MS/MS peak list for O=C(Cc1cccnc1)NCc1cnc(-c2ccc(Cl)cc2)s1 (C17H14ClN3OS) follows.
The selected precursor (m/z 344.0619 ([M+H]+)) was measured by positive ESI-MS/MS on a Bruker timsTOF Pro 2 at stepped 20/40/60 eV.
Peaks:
MINOR (<5%): 70.9958, 137.0715, 149.0715, 164.0265, 195.9986
MODERATE (5-30%): 92.0502, 93.0579, 120.0450, 138.0110, 154.9722
MAJOR (>30%): 207.9986, 344.0631
